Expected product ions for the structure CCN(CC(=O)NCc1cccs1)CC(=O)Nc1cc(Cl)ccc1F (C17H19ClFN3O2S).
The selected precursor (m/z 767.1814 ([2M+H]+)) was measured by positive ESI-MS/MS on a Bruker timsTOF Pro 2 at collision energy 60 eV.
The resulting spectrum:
243.073:138 212.091:116 211.092:538 113.072:35[C5H9N2O+] 97.011:999[C5H5S+]
CCS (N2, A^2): 259.9
